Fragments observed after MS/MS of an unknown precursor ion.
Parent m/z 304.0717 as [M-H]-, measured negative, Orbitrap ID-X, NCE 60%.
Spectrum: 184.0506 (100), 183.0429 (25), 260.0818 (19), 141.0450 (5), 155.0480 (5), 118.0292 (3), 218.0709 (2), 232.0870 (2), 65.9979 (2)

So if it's [M-H]-, the molecule itself is 304.0717 + 1.0073 = 305.0790 Da.
Within 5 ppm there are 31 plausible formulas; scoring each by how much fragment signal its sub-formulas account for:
C9H12F5N3O3 -3.0 ppm, 95%
C17H11N3O3 -3.5 ppm, 100%
C8H13FN7O3P -3.9 ppm, 100%
C9H13ClFN7O2 -4.4 ppm, 94%
C10H16F4NO3P -4.6 ppm, 94%
Fragment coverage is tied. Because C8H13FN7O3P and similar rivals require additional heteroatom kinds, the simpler C17H11N3O3 is chosen (-3.5 ppm; RDBE 14).
Main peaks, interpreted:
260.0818 C16H10N3O-, loss of carbon dioxide (CO2)
184.0506 C10H6N3O-, loss of C7H4O2
183.0429 C10H5N3O-, loss of C7H5O2
155.0480 C9H5N3-, loss of C8H5O3
141.0450 C9H5N2-, loss of C8H5NO3
118.0292 C7H4NO-, loss of C10H6N2O2
Structural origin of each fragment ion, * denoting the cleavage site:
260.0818 *c1cccc(Nc2ncnc3c2oc2ccccc23)c1
184.0506 *Nc1ncnc2c1oc1ccccc12
183.0429 *Nc1ncnc2c1oc1ccccc12
118.0292 *Nc1cccc(C(*)=O)c1
What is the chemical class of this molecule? Benzene and substituted derivatives / Benzoic acids and derivatives
Match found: C17H11N3O3 / O=C(O)c1cccc(Nc2ncnc3c2oc2ccccc23)c1
